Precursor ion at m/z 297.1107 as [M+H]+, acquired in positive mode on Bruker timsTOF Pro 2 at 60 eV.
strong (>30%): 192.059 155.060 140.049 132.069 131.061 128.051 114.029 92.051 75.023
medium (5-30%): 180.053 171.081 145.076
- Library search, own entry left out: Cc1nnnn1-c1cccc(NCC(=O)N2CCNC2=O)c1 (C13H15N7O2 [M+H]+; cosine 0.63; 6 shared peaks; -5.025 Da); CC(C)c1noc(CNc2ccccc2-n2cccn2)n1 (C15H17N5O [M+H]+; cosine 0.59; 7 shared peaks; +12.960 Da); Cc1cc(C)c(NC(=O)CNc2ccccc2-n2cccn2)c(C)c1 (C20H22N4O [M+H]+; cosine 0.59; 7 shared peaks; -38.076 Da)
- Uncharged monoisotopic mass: 296.1022
- Proposed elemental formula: C14H12N6O2
- What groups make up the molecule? amide, benzene ring, pyridine
- SMILES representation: c1c(C(=O)Nc2cccc(NC(C)=O)c2)ccc2nnnn12
